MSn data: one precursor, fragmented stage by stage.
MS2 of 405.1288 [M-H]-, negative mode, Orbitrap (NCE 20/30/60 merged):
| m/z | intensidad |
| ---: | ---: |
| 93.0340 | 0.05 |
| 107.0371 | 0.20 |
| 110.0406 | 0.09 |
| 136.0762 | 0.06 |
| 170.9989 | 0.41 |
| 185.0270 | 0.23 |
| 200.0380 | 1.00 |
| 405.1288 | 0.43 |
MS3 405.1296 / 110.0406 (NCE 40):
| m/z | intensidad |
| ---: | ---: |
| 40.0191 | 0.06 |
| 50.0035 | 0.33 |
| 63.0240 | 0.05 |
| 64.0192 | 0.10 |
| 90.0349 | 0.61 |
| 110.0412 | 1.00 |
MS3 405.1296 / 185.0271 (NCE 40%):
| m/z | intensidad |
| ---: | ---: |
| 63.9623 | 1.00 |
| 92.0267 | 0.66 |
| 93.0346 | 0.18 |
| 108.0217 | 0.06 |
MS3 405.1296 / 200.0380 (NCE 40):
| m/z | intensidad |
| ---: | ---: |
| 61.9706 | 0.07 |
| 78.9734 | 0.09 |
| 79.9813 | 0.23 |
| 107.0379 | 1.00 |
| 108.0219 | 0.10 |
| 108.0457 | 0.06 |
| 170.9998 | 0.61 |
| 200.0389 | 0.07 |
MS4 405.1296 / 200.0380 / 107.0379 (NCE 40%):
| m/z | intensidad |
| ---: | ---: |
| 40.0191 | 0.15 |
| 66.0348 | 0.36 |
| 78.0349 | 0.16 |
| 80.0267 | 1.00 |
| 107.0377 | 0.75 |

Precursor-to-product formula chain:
C20H22FN2O4S-, minus C14H17NO4S gives C6H5FN-
C20H22FN2O4S-, minus C12H13FN2O gives C8H9O3S-
C20H22FN2O4S-, minus C12H12FNO gives C8H10NO3S-, minus C2H5O2S gives C6H5NO-
1. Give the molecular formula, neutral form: C20H23FN2O4S
2. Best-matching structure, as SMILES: CCOc1cccc(S(=O)(=O)N2CCC(C(=O)Nc3ccc(F)cc3)CC2)c1
